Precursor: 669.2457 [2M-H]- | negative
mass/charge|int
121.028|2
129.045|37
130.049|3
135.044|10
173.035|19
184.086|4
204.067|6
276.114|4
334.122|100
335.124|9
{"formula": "C19H17N3O3", "smiles": "O=C(c1ccnc2ccncc12)N1CCOC(c2cccc(O)c2)C1", "instrument": "Bruker timsTOF Pro 2", "collision_energy": "60 eV", "ccs": "243.6"}
